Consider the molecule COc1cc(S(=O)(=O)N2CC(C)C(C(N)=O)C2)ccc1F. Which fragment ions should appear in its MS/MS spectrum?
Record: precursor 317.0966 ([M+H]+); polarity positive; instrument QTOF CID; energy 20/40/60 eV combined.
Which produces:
major (over 30%): 125.0402, 272.0754, 95.0293, 300.0702, 189.0022
moderate (5 to 30%): 77.0386, 110.0165, 75.0229, 153.0466, 97.0450, 220.1132, 82.0653
